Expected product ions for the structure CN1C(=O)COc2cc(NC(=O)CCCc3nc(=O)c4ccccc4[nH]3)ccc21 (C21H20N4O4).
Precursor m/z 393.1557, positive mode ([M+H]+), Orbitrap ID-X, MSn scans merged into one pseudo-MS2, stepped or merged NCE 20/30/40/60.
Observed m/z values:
55.0178 19 C3H3O+
65.0385 2 C5H5+
68.0494 7 C4H6N+
92.0494 7 C6H6N+
115.0541 5
116.0493 2 C8H6N+
120.0443 6 C7H6NO+
142.0650 2 C10H8N+
144.0443 3 C9H6NO+
144.0806 3 C10H10N+
146.0599 3 C9H8NO+
161.0708 2 C9H9N2O+
169.0760 2 C11H9N2+
170.0600 2 C11H8NO+
173.0708 4 C10H9N2O+
187.0865 90 C11H11N2O+
215.0815 100 C12H11N2O2+
393.1558 17 C21H21N4O4+
